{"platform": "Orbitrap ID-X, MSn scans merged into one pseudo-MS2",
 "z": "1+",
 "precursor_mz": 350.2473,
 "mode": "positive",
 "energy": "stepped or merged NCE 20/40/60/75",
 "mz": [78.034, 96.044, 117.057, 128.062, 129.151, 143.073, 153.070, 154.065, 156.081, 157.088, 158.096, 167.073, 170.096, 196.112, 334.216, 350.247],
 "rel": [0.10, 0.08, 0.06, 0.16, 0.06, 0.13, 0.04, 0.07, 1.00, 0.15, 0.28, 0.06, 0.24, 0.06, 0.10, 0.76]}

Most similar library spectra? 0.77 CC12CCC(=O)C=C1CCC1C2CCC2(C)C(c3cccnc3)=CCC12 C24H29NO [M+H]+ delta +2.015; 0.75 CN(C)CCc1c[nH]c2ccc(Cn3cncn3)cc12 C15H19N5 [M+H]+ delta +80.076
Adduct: [M+H]+
Enter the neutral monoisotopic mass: 349.2406
What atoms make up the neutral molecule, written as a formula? C24H31NO
What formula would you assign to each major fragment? 170.096 C12H12N+, 158.096 C11H12N+, 157.088 C11H11N+, 156.081 C11H10N+, 128.062 C10H8+
Molecule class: Steroids and steroid derivatives / Androstane steroids
Groups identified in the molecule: alcohol; pyridine; steroid-type tetracycle
In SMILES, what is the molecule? CC12CCC(O)CC1=CCC1C2CCC2(C)C(c3cccnc3)=CCC12
Compound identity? Abiraterone
